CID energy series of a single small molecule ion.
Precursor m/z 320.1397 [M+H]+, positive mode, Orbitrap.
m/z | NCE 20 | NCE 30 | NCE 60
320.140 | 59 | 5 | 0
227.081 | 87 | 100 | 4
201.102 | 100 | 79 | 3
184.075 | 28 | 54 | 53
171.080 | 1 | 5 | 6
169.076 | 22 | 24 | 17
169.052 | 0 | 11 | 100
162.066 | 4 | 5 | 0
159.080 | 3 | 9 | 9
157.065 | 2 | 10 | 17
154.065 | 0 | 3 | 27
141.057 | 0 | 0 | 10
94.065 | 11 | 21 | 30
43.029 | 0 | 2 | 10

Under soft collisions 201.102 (C12H13N2O+) leads; under hard collisions 169.052 (C11H7NO+) leads.
1. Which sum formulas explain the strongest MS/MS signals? 227.081 C13H11N2O2+, 201.102 C12H13N2O+, 184.075 C12H10NO+, 169.076 C11H9N2+, 169.052 C11H7NO+, 157.065 C11H9O+, 154.065 C11H8N+, 94.065 C6H8N+
2. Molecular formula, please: C19H17N3O2
3. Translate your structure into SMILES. COc1ccc2ccccc2c1C=NNC(=O)Nc1ccccc1
